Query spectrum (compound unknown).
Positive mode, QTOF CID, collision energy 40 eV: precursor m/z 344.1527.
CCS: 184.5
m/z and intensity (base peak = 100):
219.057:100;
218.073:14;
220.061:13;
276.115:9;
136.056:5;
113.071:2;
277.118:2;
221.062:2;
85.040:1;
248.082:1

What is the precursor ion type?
[M+H]+
Formula:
C17H18FN5O2
Which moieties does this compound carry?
amide; phenol; benzene ring; imidazole; pyrazole; aryl fluoride
Proposed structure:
Cc1ccc(F)c(-n2cc(O)c(C(=O)NCCCn3ccnc3)n2)c1
What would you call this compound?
1-(2-fluoro-5-methylphenyl)-4-hydroxy-N-[3-(1H-imidazol-1-yl)propyl]-1H-pyrazole-3-carboxamide
